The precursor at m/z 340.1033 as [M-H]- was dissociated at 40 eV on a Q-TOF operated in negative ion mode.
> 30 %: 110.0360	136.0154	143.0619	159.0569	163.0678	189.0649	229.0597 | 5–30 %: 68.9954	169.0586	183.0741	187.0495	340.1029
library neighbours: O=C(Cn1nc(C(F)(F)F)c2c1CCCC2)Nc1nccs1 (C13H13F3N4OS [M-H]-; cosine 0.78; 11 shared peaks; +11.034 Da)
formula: C14H14F3N5O2
groups: amide; pyrazole; trifluoromethyl
smiles: C1CCCc2c1c(C(F)(F)F)nn2CC(=O)Nc1ccc(O)nn1
